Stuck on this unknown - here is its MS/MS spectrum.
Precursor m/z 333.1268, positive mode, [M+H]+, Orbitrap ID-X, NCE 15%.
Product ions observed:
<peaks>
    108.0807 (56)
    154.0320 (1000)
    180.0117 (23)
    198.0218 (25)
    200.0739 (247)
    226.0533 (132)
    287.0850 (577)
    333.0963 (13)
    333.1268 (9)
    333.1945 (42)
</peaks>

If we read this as [M+H]+, the neutral should be 333.1268 - 1.0073 = 332.1195 Da.
5 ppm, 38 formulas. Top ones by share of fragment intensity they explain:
C17H20N2O3S +0.2 ppm, 100%
C10H20N8OS2 -1.9 ppm, 87%
C12H21ClN6OS +2.8 ppm, 92%
C11H21N6O2PS +3.3 ppm, 92%
C10H17FN8O2S +4.8 ppm, 92%
The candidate C17H20N2O3S wins on explained fragment intensity; error +0.2 ppm, RDBE 9.
Can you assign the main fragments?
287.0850 C15H15N2O2S+, loss of ethanol (C2H6O)
226.0533 C10H12NO3S+, loss of C7H9N
200.0739 C9H14NO2S+, loss of C8H7NO
154.0320 C7H8NOS+, loss of C10H13NO2
108.0807 C7H10N+, loss of C10H11NO3S
Q: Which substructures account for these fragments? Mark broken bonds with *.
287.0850 *C(=O)c1c(NC(=O)Nc2ccccc2C)sc(C)c1C
226.0533 *C(=O)Nc1sc(C)c(C)c1C(=O)OCC
200.0739 *Nc1sc(C)c(C)c1C(=O)OCC
108.0807 *Nc1ccccc1C
Record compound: ethyl 4,5-dimethyl-2-[(2-toluidinocarbonyl)amino]-3-thiophenecarboxylate [C17H20N2O3S] CCOC(=O)c1c(NC(=O)Nc2ccccc2C)sc(C)c1C
